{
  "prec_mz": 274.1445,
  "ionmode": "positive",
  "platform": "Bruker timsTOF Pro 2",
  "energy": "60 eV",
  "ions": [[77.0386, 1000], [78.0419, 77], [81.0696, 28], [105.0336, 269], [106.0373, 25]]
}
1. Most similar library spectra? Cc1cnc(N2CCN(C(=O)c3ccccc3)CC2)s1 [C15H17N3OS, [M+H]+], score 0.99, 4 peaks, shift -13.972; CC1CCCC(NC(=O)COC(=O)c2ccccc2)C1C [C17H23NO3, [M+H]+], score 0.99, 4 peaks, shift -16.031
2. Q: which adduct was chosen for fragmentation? [M+H]+
3. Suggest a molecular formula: C16H19NO3
4. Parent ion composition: C16H20NO3+
5. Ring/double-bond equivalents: 8
6. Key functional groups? carboxylic acid; amide; benzene ring; pyrrolidine
7. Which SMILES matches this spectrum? O=C(O)C1CC2CCCCC2N1C(=O)c1ccccc1
